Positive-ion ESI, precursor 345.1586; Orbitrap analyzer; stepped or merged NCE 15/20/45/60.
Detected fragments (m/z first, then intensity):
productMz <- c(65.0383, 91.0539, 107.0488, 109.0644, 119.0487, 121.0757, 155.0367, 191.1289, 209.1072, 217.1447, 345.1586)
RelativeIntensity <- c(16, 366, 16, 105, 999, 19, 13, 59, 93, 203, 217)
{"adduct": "[M+H]+", "formula": "C22H20N2O2", "groups": "amide; benzene ring", "smiles": "Cc1ccccc1C(=O)Nc1ccccc1NC(=O)c1ccccc1C"}
